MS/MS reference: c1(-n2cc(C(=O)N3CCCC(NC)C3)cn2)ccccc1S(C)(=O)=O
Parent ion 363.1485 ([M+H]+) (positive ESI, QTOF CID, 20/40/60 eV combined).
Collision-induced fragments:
strong (>30%): 249.034 363.149
medium (5-30%): 332.107 143.038 114.047 222.023 159.033
weak (<5%): 170.048
CCS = 182.2
